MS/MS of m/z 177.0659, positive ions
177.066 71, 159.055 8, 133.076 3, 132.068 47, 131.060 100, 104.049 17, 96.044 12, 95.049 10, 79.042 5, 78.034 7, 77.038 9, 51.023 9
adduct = [M+H]+
candidate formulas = C9H8N2O2 (+0.3 ppm)
formula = C9H8N2O2
groups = carboxylic acid; pyridine
smiles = O=C(O)Cc1c[nH]c2cnccc12
instrument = Orbitrap ID-X, MSn scans merged into one pseudo-MS2
collision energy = stepped or merged NCE 20/40/45/60
